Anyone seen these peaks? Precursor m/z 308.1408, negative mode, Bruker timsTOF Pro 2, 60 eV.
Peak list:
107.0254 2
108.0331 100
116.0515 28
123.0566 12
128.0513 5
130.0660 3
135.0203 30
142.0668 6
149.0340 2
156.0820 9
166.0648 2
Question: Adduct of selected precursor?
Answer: [M-H]-
Question: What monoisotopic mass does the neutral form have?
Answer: 309.1477
Question: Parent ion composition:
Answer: C18H18N3O2-
Question: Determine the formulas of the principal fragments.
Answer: 156.0820 C11H10N-; 135.0203 C6H3N2O2-; 123.0566 C6H7N2O-; 116.0515 C8H6N-; 108.0331 C5H4N2O-
Question: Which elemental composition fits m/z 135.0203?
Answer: C6H3N2O2-
Question: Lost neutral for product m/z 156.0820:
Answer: C7H8N2O2
Question: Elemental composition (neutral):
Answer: C18H19N3O2
Question: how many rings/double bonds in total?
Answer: 11
Question: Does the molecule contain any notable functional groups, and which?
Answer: amide; benzene ring; pyridine; indole
Question: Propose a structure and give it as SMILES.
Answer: Cn1cc(NC(=O)CCCc2c[nH]c3ccccc23)ccc1=O
